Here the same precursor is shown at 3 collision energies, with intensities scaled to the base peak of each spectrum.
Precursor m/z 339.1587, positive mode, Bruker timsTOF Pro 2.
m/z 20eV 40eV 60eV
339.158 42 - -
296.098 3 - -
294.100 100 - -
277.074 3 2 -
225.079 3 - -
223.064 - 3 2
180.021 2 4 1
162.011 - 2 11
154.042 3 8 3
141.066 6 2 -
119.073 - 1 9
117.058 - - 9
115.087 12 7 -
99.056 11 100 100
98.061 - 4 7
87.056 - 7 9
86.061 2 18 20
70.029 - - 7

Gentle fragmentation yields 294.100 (C14H17ClN3O2+) as the main ion, while stronger fragmentation makes 99.056 (C4H7N2O+) the main ion.
Which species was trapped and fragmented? [M+H]+. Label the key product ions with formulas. 294.100 C14H17ClN3O2+; 162.011 C9H5ClN+; 115.087 C5H11N2O+; 99.056 C4H7N2O+; 86.061 C4H8NO+. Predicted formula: C16H23ClN4O2. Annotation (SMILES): CN(C)C(CNC(=O)N1CCNC(=O)CC1)c1ccc(Cl)cc1. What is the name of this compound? N-[2-(4-chlorophenyl)-2-(dimethylamino)ethyl]-5-oxo-1,4-diazepane-1-carboxamide.
